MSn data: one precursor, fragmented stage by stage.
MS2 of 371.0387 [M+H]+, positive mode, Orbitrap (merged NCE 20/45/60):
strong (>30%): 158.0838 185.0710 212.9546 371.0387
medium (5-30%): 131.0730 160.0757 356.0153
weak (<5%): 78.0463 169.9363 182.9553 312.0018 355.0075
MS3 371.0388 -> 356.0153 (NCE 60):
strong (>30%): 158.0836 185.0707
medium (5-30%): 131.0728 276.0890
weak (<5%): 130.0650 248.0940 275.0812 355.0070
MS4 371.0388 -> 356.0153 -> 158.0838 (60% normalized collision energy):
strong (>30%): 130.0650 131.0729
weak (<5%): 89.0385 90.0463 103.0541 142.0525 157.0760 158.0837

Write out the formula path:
C18H16BrN2O2+ -(CH3)-> C17H13BrN2O2+ -(C7H3BrO2)-> C10H10N2+
Proposed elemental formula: C18H15BrN2O2. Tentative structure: COc1ccc(Br)cc1C(=O)Nc1cccc2nc(C)ccc12.
